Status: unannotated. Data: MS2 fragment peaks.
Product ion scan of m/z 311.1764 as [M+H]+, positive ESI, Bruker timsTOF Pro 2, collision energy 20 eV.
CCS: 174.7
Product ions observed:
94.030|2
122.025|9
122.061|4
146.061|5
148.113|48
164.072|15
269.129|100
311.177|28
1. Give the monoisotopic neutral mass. 310.1681
2. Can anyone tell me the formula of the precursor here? C19H23N2O2+
3. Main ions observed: 269.129 C16H17N2O2+, 164.072 C9H10NO2+, 148.113 C10H14N+
4. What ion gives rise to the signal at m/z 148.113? C10H14N+
5. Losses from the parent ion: C3H6 (propene) to 269.129
6. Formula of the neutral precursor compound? C19H22N2O2
7. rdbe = 10
8. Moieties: amide, benzene ring, pyridine
9. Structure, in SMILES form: Cc1cc2c(cc1C)N(C(=O)c1ncccc1OC(C)C)CC2
